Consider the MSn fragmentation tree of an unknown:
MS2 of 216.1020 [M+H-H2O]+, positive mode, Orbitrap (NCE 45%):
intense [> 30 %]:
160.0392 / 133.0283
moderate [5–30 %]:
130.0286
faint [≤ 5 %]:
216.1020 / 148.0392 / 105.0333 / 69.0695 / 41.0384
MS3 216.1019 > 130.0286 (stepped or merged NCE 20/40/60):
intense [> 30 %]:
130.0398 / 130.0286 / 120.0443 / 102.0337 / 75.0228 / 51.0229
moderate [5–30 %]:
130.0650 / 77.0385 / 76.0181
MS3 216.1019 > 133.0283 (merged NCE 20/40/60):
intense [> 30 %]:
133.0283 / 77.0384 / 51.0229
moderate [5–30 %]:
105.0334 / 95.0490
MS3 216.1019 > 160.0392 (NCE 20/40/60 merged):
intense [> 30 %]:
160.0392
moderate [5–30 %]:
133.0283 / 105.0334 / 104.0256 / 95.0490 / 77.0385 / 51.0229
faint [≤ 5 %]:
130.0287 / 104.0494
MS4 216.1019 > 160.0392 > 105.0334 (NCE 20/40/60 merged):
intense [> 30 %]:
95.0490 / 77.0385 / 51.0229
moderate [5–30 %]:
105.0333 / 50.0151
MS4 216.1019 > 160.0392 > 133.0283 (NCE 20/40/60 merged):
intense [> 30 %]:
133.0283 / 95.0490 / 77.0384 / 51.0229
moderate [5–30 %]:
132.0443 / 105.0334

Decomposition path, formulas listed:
C13H14NO2+ -(C5H10O)-> C8H4NO+
C13H14NO2+ -(C5H9N)-> C8H5O2+
C13H14NO2+ -(C4H8)-> C9H6NO2+ -(C2HNO)-> C7H5O+
C13H14NO2+ -(C4H8)-> C9H6NO2+ -(CHN)-> C8H5O2+
Q: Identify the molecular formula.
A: C13H15NO3
Q: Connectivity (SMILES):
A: O=C(O)c1ccccc1C(=O)N1CCCCC1
